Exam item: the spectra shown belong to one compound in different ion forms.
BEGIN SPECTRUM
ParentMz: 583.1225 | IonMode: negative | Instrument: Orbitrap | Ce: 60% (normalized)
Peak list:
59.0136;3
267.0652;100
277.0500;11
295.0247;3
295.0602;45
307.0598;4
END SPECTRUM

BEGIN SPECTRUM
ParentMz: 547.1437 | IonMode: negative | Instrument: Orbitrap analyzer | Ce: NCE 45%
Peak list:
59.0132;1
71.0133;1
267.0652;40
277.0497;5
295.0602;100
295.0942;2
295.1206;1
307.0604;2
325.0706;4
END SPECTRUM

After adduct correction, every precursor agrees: 548.1531 from 583.1225 as [M+Cl]-; 548.1510 from 547.1437 as [M-H]-.
Q: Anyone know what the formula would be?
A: C26H28O13
Q: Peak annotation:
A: from the [M+Cl]- precursor, 295.0602 C17H11O5-; 277.0500 C17H9O4-
Q: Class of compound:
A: Phenylpropanoids and polyketides / Isoflavonoids
Q: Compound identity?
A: Puerarin 6''-O-xyloside
Q: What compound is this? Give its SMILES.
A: O=c1c(-c2ccc(O)cc2)coc2c(C3OC(COC4OCC(O)C(O)C4O)C(O)C(O)C3O)c(O)ccc12
Q: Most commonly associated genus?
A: Pueraria
